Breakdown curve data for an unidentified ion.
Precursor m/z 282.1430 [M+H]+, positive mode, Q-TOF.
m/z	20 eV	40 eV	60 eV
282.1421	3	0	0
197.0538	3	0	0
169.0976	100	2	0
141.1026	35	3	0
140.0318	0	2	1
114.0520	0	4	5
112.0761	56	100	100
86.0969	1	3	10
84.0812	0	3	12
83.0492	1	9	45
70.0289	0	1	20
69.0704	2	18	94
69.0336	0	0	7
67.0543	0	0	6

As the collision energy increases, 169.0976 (C8H13N2O2+) gives way to 112.0761 (C6H10NO+) as the dominant ion.
Question: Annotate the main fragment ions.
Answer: 169.0976 C8H13N2O2+; 141.1026 C7H13N2O+; 112.0761 C6H10NO+; 84.0812 C5H10N+; 83.0492 C5H7O+; 70.0289 C3H4NO+; 69.0704 C5H9+
Question: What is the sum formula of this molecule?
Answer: C11H18F3N3O2
Question: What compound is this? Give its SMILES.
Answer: CC1CCN(C(=O)NCC(=O)N(C)CC(F)(F)F)C1
